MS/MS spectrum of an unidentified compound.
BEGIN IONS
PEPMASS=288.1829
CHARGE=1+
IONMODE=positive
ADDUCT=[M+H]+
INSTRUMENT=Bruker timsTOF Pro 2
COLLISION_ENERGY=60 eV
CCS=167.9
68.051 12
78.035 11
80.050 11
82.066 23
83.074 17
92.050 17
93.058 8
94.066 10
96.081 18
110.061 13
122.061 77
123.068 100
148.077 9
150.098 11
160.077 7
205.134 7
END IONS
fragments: 123.068 C5H7N4+; 122.061 C7H8NO+; 82.066 C5H8N+
formula: C15H21N5O
smiles: COc1ccnc(CN2CCCCC2c2n[nH]c(C)n2)c1
name: 4-methoxy-2-{[2-(5-methyl-1H-1,2,4-triazol-3-yl)piperidin-1-yl]methyl}pyridine
